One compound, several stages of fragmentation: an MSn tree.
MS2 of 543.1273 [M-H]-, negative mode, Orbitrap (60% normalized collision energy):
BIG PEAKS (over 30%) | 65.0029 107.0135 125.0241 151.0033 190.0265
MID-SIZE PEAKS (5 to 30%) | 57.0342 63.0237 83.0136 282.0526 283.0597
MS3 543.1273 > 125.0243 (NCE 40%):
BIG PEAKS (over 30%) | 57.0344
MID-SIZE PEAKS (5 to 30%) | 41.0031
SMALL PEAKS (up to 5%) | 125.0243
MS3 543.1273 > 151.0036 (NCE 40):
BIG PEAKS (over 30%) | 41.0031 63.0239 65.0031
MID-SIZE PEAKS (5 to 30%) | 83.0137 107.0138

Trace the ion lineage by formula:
C30H23O10- -(C24H18O7)-> C6H5O3-
C30H23O10- -(C23H20O6)-> C7H3O4-
Q: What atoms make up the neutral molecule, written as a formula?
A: C30H24O10
Q: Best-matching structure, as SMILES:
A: O=C1c2c(O)cc(O)cc2OC(c2ccc(O)cc2)C1c1c(O)cc(O)c2c1OC(c1ccc(O)cc1)C(O)C2
